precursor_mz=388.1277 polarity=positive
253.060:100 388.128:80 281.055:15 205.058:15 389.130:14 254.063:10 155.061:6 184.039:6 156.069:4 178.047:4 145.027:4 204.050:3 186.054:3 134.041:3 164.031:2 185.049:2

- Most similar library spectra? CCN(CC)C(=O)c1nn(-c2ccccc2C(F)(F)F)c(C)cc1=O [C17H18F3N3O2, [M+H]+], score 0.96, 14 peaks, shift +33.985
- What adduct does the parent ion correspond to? [M+H]+
- Molecular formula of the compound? C20H16F3N3O2
- Formula, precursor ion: C20H17F3N3O2+
- Top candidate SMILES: Cc1cc(=O)c(C(=O)N(C)c2ccccc2)nn1-c1ccccc1C(F)(F)F
- Which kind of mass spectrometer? Bruker timsTOF Pro 2
- CE: stepped 20/40/60 eV
- CCS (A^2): 173.1
